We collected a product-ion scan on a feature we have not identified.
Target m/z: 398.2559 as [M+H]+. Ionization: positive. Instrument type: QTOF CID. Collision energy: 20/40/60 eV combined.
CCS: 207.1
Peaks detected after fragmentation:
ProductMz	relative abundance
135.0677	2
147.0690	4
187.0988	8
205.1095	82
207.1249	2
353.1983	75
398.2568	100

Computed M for [M+H]+: 398.2559 - 1.0073 = 397.2486
formula_candidates=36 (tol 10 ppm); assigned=C22H31N5O2; error=+2.1 ppm; rdbe=10
So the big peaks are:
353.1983 C20H25N4O2+, loss of dimethylamine or ethylamine (C2H7N)
205.1095 C10H13N4O+, loss of C12H19NO
187.0988 C10H11N4+, loss of C12H21NO2
Annotated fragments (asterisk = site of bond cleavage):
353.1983 *CC1CC(O)CN1c1cc(N2CC(COC)(c3ccccc3)C2)ncn1
These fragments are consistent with (3R,5R)-5-[(dimethylamino)methyl]-1-{6-[3-(methoxymethyl)-3-phenylazetidin-1-yl]pyrimidin-4-yl}pyrrolidin-3-ol, C22H31N5O2 (COCC1(c2ccccc2)CN(c2cc(N3CC(O)CC3CN(C)C)ncn2)C1).
